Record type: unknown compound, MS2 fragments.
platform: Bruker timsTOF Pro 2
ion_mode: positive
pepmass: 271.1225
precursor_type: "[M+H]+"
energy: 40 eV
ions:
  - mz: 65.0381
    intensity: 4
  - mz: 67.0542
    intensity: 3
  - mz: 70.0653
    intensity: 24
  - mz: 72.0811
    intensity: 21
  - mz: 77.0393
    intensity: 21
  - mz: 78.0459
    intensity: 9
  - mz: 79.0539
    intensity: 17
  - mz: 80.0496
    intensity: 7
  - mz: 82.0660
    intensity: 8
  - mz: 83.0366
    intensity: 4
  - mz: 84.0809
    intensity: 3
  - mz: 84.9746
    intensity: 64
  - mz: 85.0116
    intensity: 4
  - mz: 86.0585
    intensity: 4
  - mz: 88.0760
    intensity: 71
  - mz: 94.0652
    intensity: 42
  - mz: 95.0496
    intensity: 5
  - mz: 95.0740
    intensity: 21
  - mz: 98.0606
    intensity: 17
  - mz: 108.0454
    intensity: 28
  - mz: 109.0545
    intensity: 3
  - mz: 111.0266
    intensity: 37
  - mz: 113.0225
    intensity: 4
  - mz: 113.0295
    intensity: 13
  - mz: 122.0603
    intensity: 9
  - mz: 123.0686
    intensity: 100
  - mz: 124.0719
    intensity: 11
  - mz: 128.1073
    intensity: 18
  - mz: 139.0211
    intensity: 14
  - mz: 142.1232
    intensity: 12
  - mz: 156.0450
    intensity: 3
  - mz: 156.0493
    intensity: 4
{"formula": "C11H18N4O2S", "smiles": "CC(C)(CNC(=O)c1cnns1)N1CCOCC1"}
